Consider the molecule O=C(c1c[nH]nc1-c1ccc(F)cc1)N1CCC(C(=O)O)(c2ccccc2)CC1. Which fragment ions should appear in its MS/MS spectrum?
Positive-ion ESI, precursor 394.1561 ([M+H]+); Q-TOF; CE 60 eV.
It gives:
(189.046 100) C10H6FN2O+
(162.035 67)
(134.040 37)
(133.045 8)
(107.029 7)
(95.030 6) C6H4F+
(146.040 6) C9H5FN+
(148.021 5)
(160.112 3) C11H14N+
(122.040 3)
(91.055 2)
Ion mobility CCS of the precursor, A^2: 192.8
